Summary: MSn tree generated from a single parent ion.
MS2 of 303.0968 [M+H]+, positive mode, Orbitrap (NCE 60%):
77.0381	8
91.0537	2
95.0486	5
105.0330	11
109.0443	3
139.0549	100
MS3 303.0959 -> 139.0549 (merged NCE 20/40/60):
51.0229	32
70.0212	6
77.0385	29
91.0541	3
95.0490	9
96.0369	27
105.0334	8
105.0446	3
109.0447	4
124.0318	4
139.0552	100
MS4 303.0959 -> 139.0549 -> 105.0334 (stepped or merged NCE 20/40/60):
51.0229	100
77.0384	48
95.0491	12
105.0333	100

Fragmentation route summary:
C16H16FN2OS+ -(C8H8N2S)-> C8H8FO+ -(CH3F)-> C7H5O+
- What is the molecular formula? C16H15FN2OS
- Structure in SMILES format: COc1ccc(CSc2nc3ccccc3n2C)cc1F
- Compound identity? 2-[(3-fluoro-4-methoxybenzyl)sulfanyl]-1-methyl-1H-benzimidazole
